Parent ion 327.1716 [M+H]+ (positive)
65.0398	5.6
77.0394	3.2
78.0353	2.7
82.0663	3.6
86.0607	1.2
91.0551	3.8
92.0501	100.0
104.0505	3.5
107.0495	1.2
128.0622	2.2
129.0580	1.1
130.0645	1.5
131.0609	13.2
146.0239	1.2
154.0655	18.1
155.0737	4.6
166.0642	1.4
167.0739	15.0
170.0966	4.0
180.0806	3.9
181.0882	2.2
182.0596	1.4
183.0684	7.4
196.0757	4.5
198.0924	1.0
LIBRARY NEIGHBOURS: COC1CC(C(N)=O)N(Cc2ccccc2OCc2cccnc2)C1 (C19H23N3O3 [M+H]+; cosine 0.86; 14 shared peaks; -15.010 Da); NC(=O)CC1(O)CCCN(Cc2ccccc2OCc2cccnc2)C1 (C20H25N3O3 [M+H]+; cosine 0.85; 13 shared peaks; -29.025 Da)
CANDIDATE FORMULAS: C18H27ClO3 (-1.7 ppm), C19H22N2O3 (+3.9 ppm), C9H26N8OS2 (-8.5 ppm); 39 CHNOPSFCl formulas within 10 ppm
FORMULA: C19H22N2O3
FRAGMENTS: 183.0684 C12H9NO+; 167.0739 C12H9N+; 154.0655 C11H8N+; 92.0501 C6H6N+; 65.0398 C5H5+
SMILES: O=C(O)C1CCN(Cc2ccccc2OCc2cccnc2)CC1
INSTRUMENT: Bruker timsTOF Pro 2
COLLISION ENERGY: 60 eV
CCS: 172.7
